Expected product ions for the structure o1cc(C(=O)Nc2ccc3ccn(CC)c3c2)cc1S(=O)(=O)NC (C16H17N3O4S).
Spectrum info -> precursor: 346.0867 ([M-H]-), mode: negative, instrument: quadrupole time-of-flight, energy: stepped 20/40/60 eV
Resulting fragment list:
strong (>30%): 346.0876 [C16H16N3O4S-] 93.9976 [CH4NO2S-]
medium (5-30%): 282.1242 253.0980 [C15H13N2O2-] 160.0072 [C5H6NO3S-] 159.0934 [C10H11N2-] 130.0536 [C8H6N2-] 64.9702 [HO2S-]
weak (<5%): 267.0998 266.0936 157.0406 [C9H5N2O-] 129.0592 [C9H7N-] 96.0466 63.9622 [O2S-]
CCS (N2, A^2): 191.4
